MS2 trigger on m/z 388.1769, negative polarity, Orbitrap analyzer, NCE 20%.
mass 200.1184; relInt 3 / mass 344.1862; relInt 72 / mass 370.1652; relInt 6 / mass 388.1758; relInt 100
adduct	[M-H]-
formula	C22H23N5O2
precursor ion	C22H22N5O2-
fragments	370.1652 C22H20N5O-, 344.1862 C21H22N5-
neutral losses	H2O (water) to 370.1652; CO2 (carbon dioxide) to 344.1862
smiles	O=C(O)c1ccccc1Nc1ccnc(Nc2ccc(N3CCCCC3)cc2)n1
